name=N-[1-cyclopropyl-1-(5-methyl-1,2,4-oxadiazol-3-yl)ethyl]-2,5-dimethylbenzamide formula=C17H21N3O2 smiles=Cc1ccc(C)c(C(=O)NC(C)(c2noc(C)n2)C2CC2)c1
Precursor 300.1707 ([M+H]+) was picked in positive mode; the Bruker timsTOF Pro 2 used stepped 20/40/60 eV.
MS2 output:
<peaks>
65.039 (2%)
77.039 (12%)
79.055 (13%)
80.050 (4%)
82.066 (7%)
91.055 (6%)
92.050 (17%)
103.055 (8%)
105.071 (53%)
107.086 (15%)
109.077 (26%)
132.081 (3%)
133.066 (100%)
150.092 (30%)
151.088 (46%)
300.170 (14%)
</peaks>
